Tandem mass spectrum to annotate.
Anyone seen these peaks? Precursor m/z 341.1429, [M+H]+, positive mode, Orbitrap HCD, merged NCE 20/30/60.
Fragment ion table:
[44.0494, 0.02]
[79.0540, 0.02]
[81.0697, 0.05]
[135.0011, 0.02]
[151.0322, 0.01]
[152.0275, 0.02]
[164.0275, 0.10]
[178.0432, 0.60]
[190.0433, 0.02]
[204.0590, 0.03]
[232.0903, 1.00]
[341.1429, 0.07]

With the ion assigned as [M+H]+, the free molecule has mass 341.1429 - 1.0073 = 340.1356.
5 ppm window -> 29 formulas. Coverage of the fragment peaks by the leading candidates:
C18H20N4OS -0.5 ppm, 100%
C17H22ClFN2O2 +0.7 ppm, 100%
C11H17FN10S +4.1 ppm, 100%
Same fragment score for C18H20N4OS and C11H17FN10S; reported formula C18H20N4OS (error -0.5 ppm, RDBE 11).
Interpreting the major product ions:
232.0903 C12H14N3S+, loss of C6H7NO
204.0590 C10H10N3S+, loss of C8H11NO
178.0432 C8H8N3S+, loss of C10H13NO
164.0275 C7H6N3S+, loss of C11H15NO
81.0697 C6H9+, loss of C12H12N4OS
Bond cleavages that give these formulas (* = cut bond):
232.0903 *CC1CCCN(c2ncnc3ccsc23)C1
204.0590 *CCCN(C*)c1ncnc2ccsc12
The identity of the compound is Cc1cccc(OCC2CCCN(c3ncnc4ccsc34)C2)n1, formula C18H20N4OS.
